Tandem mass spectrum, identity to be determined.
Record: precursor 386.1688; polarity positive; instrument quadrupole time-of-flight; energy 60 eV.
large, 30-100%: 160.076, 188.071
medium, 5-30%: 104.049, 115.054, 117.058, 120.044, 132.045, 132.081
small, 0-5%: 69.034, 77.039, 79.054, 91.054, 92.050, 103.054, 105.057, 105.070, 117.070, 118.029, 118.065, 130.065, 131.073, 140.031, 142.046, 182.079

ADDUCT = [M+H]+
FORMULA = C21H21F2N3O2
NAME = N-[1-(2,6-difluorophenyl)pyrrolidin-3-yl]-4-(2-oxopyrrolidin-1-yl)benzamide
SMILES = c1cc(F)c(N2CCC(NC(=O)c3ccc(N4CCCC4=O)cc3)C2)c(F)c1
